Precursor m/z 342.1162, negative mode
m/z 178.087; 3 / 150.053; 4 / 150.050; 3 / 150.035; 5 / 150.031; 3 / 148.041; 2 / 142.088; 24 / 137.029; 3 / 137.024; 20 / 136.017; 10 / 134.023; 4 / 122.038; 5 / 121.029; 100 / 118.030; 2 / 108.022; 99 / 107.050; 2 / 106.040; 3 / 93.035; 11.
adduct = [M-H]-
neutral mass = 343.1231
formula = C16H19F2NO5
name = 1-{[6-(difluoromethoxy)-1,3-dioxaindan-5-yl]methyl}-5-methylpiperidine-3-carboxylic acid
smiles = C1C(C(=O)O)CC(C)CN1Cc1cc2c(cc1OC(F)F)OCO2
instrument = Bruker timsTOF Pro 2
collision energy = 60 eV
ccs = 179.8
